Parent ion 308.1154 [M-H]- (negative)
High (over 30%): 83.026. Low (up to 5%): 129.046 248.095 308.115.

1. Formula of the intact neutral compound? C16H15N5O2
2. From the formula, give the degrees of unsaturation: 12
3. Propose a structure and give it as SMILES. Cc1nc(C2(NC(=O)c3ccnc4ccncc34)CCC2)no1
4. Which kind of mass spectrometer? Bruker timsTOF Pro 2
5. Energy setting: 20/40/60 eV combined
6. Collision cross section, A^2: 174.6
